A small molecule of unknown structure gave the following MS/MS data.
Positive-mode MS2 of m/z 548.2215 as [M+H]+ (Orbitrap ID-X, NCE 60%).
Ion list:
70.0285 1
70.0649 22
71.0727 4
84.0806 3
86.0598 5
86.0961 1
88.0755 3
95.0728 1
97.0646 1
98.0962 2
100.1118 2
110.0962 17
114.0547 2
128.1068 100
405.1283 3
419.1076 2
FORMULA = C30H33N3O5S
SMILES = CC1CN(CC(=O)Nc2ccc3c(c2)Cc2cccc(-c4cc(=O)cc(N5CCOCC5)o4)c2S3)CC(C)O1
